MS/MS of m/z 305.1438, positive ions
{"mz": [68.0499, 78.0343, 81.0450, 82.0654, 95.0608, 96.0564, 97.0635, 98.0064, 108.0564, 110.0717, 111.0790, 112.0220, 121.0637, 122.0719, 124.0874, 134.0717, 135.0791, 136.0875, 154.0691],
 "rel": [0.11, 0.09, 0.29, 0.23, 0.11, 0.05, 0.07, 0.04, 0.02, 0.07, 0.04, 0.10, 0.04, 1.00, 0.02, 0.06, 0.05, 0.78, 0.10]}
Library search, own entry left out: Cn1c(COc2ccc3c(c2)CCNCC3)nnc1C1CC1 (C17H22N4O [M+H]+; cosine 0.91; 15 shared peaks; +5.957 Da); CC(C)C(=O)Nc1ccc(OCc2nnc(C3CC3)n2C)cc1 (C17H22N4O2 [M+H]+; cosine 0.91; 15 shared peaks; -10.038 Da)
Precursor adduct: [M+H]+
Suggest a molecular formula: C15H20N4OS
Number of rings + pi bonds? 8
Structure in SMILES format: CC1CCc2c(sc(=O)n2Cc2nnc(C3CC3)n2C)C1
Instrument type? Bruker timsTOF Pro 2
Energy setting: 60 eV
Collision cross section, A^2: 173.8
